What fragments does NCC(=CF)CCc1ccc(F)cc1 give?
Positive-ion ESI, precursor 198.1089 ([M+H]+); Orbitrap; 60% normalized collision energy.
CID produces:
109.0446[19][C7H6F+] 115.0540[11] 133.0447[14] 135.0603[7] 146.0525[100][C10H7F+] 159.0604[4] 161.0761[6][C11H10F+]
